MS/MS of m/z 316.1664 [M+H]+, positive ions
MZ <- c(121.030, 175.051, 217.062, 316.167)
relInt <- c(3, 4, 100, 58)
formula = C17H21N3O3
fragments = 217.062 C11H9N2O3+, 175.051 C9H7N2O2+
groups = amide, benzene ring, piperidine
smiles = Cc1nc(COc2ccccc2C(=O)N2CCC(C)CC2)no1
instrument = Bruker timsTOF Pro 2
collision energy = 20 eV
ccs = 171.8
